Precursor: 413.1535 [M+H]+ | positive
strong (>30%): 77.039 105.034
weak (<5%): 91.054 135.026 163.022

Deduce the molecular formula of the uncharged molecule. C22H24N2O4S
Major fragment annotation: 105.034 C7H5O+; 77.039 C6H5+
Characteristic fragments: 105.034 = benzoyl; 91.054 = benzyl/tropylium; 77.039 = phenyl
Deduced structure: C1CCN(C(=O)c2ccccc2)CC1C(=O)NCc1ccc2c(c1)CCS2(=O)=O
Compound: 1-benzoyl-N-[(1,1-dioxo-2,3-dihydro-1lambda6-benzothiophen-5-yl)methyl]piperidine-3-carboxamide
Instrument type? Bruker timsTOF Pro 2
Collision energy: 60 eV
CCS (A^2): 185.0
